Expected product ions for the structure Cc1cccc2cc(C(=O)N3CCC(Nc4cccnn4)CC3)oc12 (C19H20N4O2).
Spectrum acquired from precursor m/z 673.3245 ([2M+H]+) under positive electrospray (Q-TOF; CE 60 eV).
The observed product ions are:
159.0450 100 C10H7O2+
337.1657 75 C19H21N4O2+
242.1172 72 C15H16NO2+
205.1095 31 C10H13N4O+
96.0557 17 C4H6N3+
240.1024 7 C15H14NO2+
110.0623 6
188.0708 5 C11H10NO2+
224.1082 2 C15H14NO+
108.0585 2
84.0806 2 C5H10N+
CCS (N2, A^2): 250.2
